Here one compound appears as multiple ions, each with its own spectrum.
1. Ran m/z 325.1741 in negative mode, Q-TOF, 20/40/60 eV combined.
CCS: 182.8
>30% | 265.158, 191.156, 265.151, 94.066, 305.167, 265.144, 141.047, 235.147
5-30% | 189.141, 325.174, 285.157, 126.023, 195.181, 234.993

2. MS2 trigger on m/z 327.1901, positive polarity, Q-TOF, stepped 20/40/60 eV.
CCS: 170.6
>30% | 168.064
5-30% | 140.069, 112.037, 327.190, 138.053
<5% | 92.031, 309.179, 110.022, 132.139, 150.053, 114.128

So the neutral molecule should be 326.1814 from 325.1741 as [M-H]-, 326.1828 from 327.1901 as [M+H]+.
{"formula": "C14H25F3N2O3", "fragments": "from the [M+H]+ precursor, 168.064 C6H9F3NO+, 140.069 C5H9F3N+, 138.053 C5H7F3N+, 112.037 C3H5F3N+, 92.031 C3H4F2N+", "smiles": "C1CN(CC(F)(F)F)C(C(=O)NC(CO)CC(C)(C)C)CO1", "name": "N-(1-hydroxy-4,4-dimethylpentan-2-yl)-4-(2,2,2-trifluoroethyl)morpholine-3-carboxamide"}
